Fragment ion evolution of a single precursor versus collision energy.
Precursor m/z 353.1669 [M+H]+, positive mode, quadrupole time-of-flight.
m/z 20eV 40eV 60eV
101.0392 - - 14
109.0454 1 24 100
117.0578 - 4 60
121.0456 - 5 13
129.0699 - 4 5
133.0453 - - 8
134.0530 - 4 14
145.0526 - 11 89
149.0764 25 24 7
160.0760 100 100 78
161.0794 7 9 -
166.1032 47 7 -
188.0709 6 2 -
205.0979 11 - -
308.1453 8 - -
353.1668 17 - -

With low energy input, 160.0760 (C10H10NO+) is the prominent product ion; with high energy input, 109.0454 (C7H6F+) is.
FRAGMENTS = 205.0979 C11H13N2O2+; 166.1032 C10H13FN+; 160.0760 C10H10NO+; 149.0764 C10H10F+; 145.0526 C9H7NO+; 134.0530 C9H7F+; 121.0456 C8H6F+; 117.0578 C8H7N+
FORMULA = C21H21FN2O2
SMILES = COc1ccc2[nH]cc(CC(=O)NCC3(c4ccccc4F)CC3)c2c1
